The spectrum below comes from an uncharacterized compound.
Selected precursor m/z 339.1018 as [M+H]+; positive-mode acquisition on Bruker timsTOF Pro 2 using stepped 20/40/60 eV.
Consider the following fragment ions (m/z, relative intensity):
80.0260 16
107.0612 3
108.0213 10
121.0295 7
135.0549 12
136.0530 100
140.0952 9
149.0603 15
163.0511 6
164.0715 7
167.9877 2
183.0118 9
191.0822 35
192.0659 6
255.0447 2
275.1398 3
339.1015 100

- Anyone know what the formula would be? C15H18N2O5S
- Structure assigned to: 5-tert-butyl-3-[(2,3-dihydro-1,4-benzodioxine-6-sulfonyl)methyl]-1,2,4-oxadiazole
- Annotated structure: CC(C)(C)c1nc(CS(=O)(=O)c2ccc3c(c2)OCCO3)no1
